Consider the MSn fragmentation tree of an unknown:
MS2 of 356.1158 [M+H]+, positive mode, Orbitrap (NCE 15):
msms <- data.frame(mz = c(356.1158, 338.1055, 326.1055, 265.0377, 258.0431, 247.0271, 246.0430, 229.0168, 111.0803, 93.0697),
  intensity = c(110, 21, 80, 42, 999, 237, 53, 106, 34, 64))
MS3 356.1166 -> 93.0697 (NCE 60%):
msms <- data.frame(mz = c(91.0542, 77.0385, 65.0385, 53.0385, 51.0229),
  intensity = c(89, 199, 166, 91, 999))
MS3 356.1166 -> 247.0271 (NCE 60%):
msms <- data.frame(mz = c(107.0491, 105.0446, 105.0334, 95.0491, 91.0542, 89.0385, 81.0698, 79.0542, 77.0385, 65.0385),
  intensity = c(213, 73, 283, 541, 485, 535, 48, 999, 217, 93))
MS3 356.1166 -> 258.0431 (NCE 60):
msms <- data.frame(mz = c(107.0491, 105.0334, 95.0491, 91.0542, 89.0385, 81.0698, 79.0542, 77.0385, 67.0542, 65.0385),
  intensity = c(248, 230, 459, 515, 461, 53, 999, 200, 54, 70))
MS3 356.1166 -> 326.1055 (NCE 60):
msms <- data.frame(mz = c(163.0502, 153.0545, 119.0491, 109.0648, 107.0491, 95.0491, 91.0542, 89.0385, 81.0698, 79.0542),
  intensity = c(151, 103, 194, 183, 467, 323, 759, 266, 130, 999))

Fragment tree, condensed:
C16H22NO6S+ -(C9H13NO6S)-> C7H9+
C16H22NO6S+ -(C6H10O)-> C10H12NO5S+
C16H22NO6S+ -(CH2O)-> C15H20NO5S+
formula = C16H21NO6S
name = 2-(4-methoxy-3-{1-oxa-7-azaspiro[3.5]nonane-7-sulfonyl}phenyl)acetic acid
smiles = COc1ccc(CC(=O)O)cc1S(=O)(=O)N1CCC2(CCO2)CC1
